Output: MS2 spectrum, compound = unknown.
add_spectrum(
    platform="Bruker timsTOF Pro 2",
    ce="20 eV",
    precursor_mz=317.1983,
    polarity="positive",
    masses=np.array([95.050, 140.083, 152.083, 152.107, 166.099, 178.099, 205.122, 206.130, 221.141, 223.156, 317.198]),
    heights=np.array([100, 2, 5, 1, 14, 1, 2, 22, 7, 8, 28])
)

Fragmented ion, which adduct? [M+H]+. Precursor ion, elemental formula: C17H25N4O2+. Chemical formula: C17H24N4O2. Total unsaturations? 8. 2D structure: CCn1ccnc(N2CCC(NCc3occc3C)CC2)c1=O.
